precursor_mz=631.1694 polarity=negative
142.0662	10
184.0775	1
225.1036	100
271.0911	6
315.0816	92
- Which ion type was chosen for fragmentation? [2M-H]-
- what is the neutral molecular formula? C16H16N2O3S
- Annotated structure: c12ccccc1c(C(=O)NC1(C(=O)O)CCSC1)cc(C)n2
- MS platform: Bruker timsTOF Pro 2
- Energy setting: stepped 20/40/60 eV
- CCS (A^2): 240.5
